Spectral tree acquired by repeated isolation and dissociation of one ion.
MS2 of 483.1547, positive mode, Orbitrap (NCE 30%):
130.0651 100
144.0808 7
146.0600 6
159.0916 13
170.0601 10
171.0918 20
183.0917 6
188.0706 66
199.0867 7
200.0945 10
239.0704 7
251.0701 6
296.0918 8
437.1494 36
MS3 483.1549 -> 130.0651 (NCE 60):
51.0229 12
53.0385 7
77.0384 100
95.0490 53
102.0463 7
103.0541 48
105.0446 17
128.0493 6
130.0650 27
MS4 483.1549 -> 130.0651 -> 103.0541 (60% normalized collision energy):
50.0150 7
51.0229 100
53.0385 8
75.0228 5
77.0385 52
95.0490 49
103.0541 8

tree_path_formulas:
C28H23N2O6+ -(C19H15NO6)-> C9H8N+ -(CHN)-> C8H7+
{"adduct": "[M+H]+", "formula": "C28H22N2O6", "smiles": "O=C(COc1ccc2c(-c3ccccc3)cc(=O)oc2c1)NC(Cc1c[nH]c2ccccc12)C(=O)O"}
